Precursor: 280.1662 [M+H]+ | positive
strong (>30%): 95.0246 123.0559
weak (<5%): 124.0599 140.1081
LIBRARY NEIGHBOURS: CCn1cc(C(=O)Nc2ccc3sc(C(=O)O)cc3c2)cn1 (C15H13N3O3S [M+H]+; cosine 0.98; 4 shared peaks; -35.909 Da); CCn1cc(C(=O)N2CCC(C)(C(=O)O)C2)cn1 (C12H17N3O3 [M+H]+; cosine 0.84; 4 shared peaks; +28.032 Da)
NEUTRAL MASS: 279.1583
FORMULA: C14H21N3O3
FRAGMENTS: 140.1081 C8H14NO+; 123.0559 C6H7N2O+; 95.0246 C4H3N2O+
RDBE: 6
SMILES: C(=O)(O)CCC1CCCCN1C(=O)c1cnn(CC)c1
INSTRUMENT: Bruker timsTOF Pro 2
COLLISION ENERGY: 40 eV
CCS: 162.4
